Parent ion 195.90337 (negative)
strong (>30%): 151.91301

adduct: [M-H]-
formula: C4HCl2NO2S
fragments: 151.91301 C3Cl2NS-
smiles: c1(C(=O)O)nsc(Cl)c1Cl
name: 4,5-Dichloroisothiazole-3-carboxylic acid
instrument: Orbitrap ID-X
collision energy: stepped or merged NCE 15/20/60
